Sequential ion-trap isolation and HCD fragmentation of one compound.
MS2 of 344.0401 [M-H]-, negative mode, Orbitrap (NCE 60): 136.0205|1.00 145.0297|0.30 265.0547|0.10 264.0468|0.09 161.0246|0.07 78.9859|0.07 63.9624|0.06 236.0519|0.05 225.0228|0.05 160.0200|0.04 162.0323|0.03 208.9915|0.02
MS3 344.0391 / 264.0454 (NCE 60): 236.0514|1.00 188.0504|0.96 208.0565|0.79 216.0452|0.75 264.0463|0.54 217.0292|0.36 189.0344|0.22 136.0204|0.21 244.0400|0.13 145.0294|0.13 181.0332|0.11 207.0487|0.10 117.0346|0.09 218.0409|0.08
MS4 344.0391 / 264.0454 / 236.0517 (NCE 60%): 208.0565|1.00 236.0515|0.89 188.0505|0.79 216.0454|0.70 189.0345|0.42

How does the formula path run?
C17H11FNO4S-, minus CH4O2S gives C16H7FNO2-, minus CO gives C15H7FNO-
Q: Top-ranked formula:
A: C17H12FNO4S
Q: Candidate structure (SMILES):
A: CS(=O)(=O)c1ccc(Oc2cc(F)cc(C#N)c2)c2c1C(=O)CC2
